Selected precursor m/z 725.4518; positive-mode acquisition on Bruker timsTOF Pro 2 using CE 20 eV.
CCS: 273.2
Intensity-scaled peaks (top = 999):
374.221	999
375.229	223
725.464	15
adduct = [2M+Na]+
formula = C22H29N3O
fragments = 374.221 C22H29N3NaO+
rdbe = 10
